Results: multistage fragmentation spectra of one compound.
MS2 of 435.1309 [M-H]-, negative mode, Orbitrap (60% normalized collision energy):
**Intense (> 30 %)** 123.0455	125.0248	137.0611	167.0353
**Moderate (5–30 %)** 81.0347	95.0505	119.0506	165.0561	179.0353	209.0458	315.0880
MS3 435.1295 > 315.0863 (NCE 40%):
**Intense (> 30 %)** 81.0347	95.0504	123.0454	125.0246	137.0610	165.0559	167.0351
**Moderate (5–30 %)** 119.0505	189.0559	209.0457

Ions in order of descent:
C21H23O10- -(C4H8O4)-> C17H15O6-
Q: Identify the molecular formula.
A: C21H24O10
Q: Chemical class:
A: Linear 1,3-diarylpropanoids
Q: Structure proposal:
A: C(Cc1ccc(O)cc1)C(=O)c1c(O)cc(O)c(C2OC(CO)C(O)C(O)C2O)c1O
Q: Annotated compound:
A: Nothofagin
